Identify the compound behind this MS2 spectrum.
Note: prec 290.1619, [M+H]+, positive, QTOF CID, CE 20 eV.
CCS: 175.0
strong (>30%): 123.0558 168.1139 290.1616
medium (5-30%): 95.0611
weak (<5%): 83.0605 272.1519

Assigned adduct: [M+H]+. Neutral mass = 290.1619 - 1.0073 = 289.1546 Da.
How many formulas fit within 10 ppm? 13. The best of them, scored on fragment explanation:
C11H20FN5O3 -1.4 ppm, 100%
C14H19N5O2 +2.6 ppm, 100%
C12H24N3O3P -3.1 ppm, 100%
Rather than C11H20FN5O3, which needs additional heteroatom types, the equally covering C14H19N5O2 is selected (+2.6 ppm, RDBE 8).
What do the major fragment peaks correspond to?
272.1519 C14H18N5O+, loss of water (H2O)
168.1139 C8H14N3O+, loss of C6H6N2O
123.0558 C6H7N2O+, loss of C8H13N3O
95.0611 C5H7N2+, loss of C9H13N3O2
These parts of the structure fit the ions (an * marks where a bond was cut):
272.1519 *C1CC(NC(=O)Cc2nc[nH]c2C)C1n1cc(C)cn1
168.1139 *NC1CC(O)C1n1cc(C)cn1
123.0558 *C(=O)Cc1nc[nH]c1C
95.0611 *Cc1nc[nH]c1C
The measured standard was N-[(1S,2R,3R)-3-hydroxy-2-(4-methyl-1H-pyrazol-1-yl)cyclobutyl]-2-(5-methyl-1H-imidazol-4-yl)acetamide (C14H19N5O2), SMILES Cc1cnn(C2C(O)CC2NC(=O)Cc2nc[nH]c2C)c1.
